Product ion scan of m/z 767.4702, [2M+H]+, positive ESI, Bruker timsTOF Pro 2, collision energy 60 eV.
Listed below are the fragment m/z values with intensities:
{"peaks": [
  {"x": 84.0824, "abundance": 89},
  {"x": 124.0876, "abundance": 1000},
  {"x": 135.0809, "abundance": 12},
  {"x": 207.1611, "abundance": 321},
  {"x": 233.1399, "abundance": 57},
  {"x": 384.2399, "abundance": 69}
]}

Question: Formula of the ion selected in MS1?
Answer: C42H59N10O4+
Question: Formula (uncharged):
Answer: C21H29N5O2
Question: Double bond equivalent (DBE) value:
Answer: 10
Question: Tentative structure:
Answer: CCOc1ccccc1CNC(=O)N1CCCCC1c1nnc2n1CCCC2
Question: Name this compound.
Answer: N-[(2-ethoxyphenyl)methyl]-2-{5H,6H,7H,8H-[1,2,4]triazolo[4,3-a]pyridin-3-yl}piperidine-1-carboxamide
